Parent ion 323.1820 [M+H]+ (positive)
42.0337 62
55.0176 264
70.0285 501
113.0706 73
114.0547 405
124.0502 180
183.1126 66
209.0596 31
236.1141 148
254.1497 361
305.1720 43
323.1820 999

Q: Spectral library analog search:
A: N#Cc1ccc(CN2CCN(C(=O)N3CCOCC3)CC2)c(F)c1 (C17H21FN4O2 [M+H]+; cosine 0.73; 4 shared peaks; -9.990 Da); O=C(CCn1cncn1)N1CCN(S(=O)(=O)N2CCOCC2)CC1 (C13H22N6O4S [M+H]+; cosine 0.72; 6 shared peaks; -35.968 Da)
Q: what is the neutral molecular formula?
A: C14H22N6O3
Q: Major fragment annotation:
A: 254.1497 C12H20N3O3+; 236.1141 C10H14N5O2+; 183.1126 C9H15N2O2+; 124.0502 C5H6N3O+; 114.0547 C5H8NO2+; 113.0706 C5H9N2O+; 70.0285 C3H4NO+; 55.0176 C3H3O+
Q: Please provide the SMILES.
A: O=C(CCn1cncn1)N1CCN(C(=O)N2CCOCC2)CC1
Q: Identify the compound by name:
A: 4-({4-[3-(1H-1,2,4-triazol-1-yl)propanoyl]-1-piperazinyl}carbonyl)morpholine
Q: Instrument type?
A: Orbitrap ID-X, MSn scans merged into one pseudo-MS2
Q: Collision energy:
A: merged NCE 15/20/30/40/60
